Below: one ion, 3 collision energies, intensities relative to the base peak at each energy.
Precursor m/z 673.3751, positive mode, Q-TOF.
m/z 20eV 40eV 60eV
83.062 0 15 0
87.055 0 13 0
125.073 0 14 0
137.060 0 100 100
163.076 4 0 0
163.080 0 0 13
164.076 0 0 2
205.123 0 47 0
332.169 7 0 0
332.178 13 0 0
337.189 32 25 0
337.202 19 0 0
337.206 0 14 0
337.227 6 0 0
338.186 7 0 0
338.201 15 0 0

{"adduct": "[2M+H]+", "fragments": "205.123 C13H17O2+; 137.060 C8H9O2+; 83.062 C4H7N2+", "formula": "C18H25FN2O3", "smiles": "COc1cc(CNC(=O)C2(F)CCNC2)ccc1OC1CCCC1", "name": "N-{[4-(cyclopentyloxy)-3-methoxyphenyl]methyl}-3-fluoropyrrolidine-3-carboxamide"}
